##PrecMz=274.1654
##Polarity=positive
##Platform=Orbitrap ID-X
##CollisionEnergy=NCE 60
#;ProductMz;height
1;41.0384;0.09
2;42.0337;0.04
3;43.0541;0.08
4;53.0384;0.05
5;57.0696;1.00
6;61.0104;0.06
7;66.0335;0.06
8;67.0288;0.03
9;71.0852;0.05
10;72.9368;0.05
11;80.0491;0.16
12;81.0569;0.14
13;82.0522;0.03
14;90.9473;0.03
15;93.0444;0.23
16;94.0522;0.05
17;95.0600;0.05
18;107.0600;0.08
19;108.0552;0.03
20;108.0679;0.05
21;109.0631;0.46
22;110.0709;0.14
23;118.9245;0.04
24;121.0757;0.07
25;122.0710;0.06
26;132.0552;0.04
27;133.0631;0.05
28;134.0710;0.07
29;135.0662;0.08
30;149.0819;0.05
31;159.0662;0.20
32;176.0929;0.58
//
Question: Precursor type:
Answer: [M+H]+
Question: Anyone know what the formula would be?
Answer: C14H19N5O
Question: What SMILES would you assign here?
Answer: Cc1ccc(-n2nccc2NC(=O)CC(C)(C)C)nn1
